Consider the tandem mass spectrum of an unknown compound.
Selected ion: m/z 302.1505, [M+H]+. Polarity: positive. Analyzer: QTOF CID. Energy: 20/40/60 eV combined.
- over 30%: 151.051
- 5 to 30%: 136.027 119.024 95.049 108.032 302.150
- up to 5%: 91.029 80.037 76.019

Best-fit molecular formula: C16H19N3O3
Structure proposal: COc1ccc(NC(=O)N(Cc2ccc(C)o2)C2CC2)cn1
